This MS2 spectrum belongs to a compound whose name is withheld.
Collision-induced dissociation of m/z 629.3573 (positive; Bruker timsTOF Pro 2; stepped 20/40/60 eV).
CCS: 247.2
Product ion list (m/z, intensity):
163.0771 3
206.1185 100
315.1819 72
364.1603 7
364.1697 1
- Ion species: [2M+H]+
- What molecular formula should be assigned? C17H22N4O2
- Deduced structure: CC(C)c1ccc(O)c(C(=O)NCCn2cnnc2C2CC2)c1
